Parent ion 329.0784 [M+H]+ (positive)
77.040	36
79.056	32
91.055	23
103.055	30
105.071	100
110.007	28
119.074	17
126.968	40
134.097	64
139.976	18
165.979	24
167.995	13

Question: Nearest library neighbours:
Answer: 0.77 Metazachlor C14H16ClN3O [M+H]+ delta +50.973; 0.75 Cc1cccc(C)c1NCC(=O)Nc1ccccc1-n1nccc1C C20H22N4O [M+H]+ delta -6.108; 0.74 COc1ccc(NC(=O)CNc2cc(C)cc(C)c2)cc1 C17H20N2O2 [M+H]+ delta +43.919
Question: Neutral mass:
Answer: 328.0704
Question: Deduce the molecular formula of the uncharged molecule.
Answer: C17H16N2OS2
Question: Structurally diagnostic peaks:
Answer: 77.040 = phenyl
Question: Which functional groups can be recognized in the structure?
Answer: amide; benzene ring; thiophene; thiazole
Question: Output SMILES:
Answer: Cc1cccc(N(C)C(=O)c2cnc(-c3ccsc3)s2)c1C
Question: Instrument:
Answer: Bruker timsTOF Pro 2
Question: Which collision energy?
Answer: 60 eV
Question: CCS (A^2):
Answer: 176.6
